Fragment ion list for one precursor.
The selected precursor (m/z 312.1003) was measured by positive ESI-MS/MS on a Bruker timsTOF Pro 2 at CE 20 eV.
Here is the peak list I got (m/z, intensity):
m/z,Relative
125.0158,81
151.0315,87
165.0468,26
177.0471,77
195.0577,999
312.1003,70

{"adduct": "[M+H]+", "neutral_mass": "311.0924", "precursor_ion": "C15H19ClNO4+", "fragments": "195.0577 C11H12ClO+; 151.0315 C9H8Cl+; 125.0158 C7H6Cl+", "diagnostic_ions": "125.0158 = chlorobenzyl", "formula": "C15H18ClNO4", "rdbe": "7", "groups": "carboxylic acid; amide; benzene ring; aryl chloride", "smiles": "CC(NC(=O)C1(c2ccccc2Cl)CCOCC1)C(=O)O", "name": "(2R)-2-{[4-(2-chlorophenyl)oxan-4-yl]formamido}propanoic acid"}
